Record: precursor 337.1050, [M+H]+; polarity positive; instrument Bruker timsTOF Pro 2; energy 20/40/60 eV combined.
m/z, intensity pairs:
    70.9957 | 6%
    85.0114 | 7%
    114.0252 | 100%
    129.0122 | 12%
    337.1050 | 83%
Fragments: 114.0252 C4H6N2S+
Formula: C16H20N2O2S2
Smiles: Cc1nnsc1CS(=O)(=O)c1ccc(C2CCCCC2)cc1
